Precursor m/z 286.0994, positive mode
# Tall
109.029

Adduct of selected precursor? [M+H]+
What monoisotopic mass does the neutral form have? 285.0914
Empirical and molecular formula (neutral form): C15H12FN3O2
Precursor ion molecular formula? C15H13FN3O2+
Q: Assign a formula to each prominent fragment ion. 109.029 C6H5O2+
Connectivity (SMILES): Cc1occc1C(=O)Nc1cnn(-c2ccccc2F)c1
Known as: N-[1-(2-fluorophenyl)-1H-pyrazol-4-yl]-2-methylfuran-3-carboxamide
MS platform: Bruker timsTOF Pro 2
CE: 40 eV
